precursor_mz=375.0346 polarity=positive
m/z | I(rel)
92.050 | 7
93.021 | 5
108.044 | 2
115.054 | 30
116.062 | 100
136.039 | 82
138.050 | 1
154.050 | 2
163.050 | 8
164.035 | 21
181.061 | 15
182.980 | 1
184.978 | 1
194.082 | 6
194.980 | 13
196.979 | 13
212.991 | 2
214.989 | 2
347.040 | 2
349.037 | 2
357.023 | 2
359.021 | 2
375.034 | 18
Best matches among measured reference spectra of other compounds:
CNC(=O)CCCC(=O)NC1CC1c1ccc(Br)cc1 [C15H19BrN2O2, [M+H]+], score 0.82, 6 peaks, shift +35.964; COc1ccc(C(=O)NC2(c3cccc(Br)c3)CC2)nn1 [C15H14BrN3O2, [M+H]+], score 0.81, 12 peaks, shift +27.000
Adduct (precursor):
[M+H]+
MolecularFormula:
C17H15BrN2O3
Main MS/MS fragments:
181.061 C8H9N2O3+, 164.035 C8H6NO3+, 136.039 C7H6NO2+, 116.062 C9H8+, 115.054 C9H7+
Predicted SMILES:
COC(=O)c1ccc(C(=O)NC2(c3ccc(Br)cc3)CC2)nc1
MS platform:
Bruker timsTOF Pro 2
Which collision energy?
20/40/60 eV combined
CCS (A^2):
187.6
